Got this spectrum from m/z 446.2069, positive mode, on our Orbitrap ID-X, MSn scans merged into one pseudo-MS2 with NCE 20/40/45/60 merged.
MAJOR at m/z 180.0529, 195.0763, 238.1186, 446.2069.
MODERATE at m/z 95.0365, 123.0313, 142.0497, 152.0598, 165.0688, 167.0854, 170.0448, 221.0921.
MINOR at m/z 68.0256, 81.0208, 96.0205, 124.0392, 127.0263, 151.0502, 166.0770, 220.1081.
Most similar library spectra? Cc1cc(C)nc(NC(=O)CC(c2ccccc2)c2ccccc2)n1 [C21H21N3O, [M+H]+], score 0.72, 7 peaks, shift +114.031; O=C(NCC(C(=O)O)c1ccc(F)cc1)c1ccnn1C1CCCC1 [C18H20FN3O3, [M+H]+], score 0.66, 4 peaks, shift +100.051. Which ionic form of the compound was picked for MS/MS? [M+H]+. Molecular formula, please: C26H27N3O4. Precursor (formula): C26H28N3O4+. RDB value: 15. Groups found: amide; lactam; methoxy; benzene ring; pyridine. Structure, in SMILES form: COc1cn2c(cc1=O)C(=O)N(CCNC(=O)CC(c1ccccc1)c1ccccc1)CC2.
